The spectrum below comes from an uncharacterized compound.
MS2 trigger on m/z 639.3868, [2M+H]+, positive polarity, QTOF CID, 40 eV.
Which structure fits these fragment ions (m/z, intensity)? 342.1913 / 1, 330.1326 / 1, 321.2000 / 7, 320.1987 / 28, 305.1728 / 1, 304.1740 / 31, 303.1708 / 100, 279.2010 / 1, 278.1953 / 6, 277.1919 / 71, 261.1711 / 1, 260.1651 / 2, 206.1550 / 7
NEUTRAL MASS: 319.1896
PRECURSOR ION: C34H51N6O6+
FRAGMENTS: 320.1987 C17H26N3O3+; 303.1708 C17H23N2O3+; 277.1919 C16H25N2O2+
FORMULA: C17H25N3O3
RDBE: 7
GROUPS: amide, methoxy, urea, benzene ring, piperidine
SMILES: C1CN(C(=O)CCNC(N)=O)CCC1Cc1cccc(OC)c1
